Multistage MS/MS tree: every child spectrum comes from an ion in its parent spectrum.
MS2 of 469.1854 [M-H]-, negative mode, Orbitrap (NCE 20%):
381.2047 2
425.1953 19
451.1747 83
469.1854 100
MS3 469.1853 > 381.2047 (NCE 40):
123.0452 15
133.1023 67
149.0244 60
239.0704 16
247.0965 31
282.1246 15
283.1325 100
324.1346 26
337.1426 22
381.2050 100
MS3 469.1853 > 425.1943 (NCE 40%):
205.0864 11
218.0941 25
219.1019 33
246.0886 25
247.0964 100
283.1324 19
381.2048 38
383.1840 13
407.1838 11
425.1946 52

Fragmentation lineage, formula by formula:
C26H29O8- -(C2O4)-> C24H29O4-
C26H29O8- -(CO2)-> C25H29O6-
- Suggest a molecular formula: C26H30O8
- Into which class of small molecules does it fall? Isocoumarins and derivatives
- Proposed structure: c1(Oc2cc(O)cc3cc(CCCCC)oc(=O)c23)c(O)cc(O)c(C(=O)O)c1CCCCC
